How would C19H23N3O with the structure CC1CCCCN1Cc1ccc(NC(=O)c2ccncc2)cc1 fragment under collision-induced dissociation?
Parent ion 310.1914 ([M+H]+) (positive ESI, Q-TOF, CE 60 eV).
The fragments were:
77.0385(5)[C6H5+] 78.0338(100)[C5H4N+] 100.1124(3)[C6H14N+] 105.0454(3)[C6H5N2+] 106.0291(54)[C6H4NO+] 107.0498(18)
